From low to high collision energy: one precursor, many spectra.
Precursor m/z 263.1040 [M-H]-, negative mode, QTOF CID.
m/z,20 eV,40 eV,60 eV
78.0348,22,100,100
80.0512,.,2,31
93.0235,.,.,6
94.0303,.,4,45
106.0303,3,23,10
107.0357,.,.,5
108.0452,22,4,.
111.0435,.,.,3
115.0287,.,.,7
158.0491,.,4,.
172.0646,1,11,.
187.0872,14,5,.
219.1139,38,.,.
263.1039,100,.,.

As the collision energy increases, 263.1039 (C13H15N2O4-) gives way to 78.0348 (C5H4N-) as the dominant ion.
Main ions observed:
219.1139 C12H15N2O2-; 187.0872 C11H11N2O-; 172.0646 C10H8N2O-; 108.0452 C6H6NO-; 106.0303 C6H4NO-; 94.0303 C5H4NO-; 80.0512 C5H6N-; 78.0348 C5H4N-
Determine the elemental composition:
C13H16N2O4
Best-matching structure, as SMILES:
COc1ncccc1C(=O)NC(C)(C(=O)O)C1CC1
